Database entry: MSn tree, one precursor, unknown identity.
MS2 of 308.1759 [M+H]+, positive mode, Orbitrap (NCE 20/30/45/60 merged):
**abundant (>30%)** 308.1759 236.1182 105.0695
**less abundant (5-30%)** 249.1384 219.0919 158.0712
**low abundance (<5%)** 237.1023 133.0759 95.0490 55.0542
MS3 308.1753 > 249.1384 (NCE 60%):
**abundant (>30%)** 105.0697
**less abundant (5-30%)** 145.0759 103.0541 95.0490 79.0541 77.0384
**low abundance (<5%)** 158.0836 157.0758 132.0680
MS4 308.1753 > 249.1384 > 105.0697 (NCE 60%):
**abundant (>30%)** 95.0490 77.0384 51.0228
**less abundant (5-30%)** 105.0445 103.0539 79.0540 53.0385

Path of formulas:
C19H22N3O+ -(C2H5NO)-> C17H17N2+
{"formula": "C19H21N3O", "smiles": "Cc1ccc2nc(NC(C)(C)CO)nc(-c3ccccc3)c2c1"}
